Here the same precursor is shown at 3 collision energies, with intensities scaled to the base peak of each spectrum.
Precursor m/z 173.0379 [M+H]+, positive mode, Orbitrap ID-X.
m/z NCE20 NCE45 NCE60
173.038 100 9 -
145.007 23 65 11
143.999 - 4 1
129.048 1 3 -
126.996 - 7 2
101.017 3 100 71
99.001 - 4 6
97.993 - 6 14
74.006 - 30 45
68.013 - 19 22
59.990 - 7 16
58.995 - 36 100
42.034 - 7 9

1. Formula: C6H8N2O2S
2. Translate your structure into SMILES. CCNc1ncc(C(=O)O)s1
